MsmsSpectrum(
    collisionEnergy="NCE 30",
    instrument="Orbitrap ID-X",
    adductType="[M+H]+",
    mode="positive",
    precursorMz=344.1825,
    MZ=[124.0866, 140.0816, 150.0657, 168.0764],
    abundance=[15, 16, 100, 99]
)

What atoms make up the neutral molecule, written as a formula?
C16H21N7O2
Connectivity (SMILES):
Cc1cc(N2CCC(NC(=O)c3cnc(N(C)C)cn3)C2=O)n(C)n1
Title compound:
N-[1-(1,3-dimethyl-1H-pyrazol-5-yl)-2-oxopyrrolidin-3-yl]-5-(dimethylamino)pyrazine-2-carboxamide
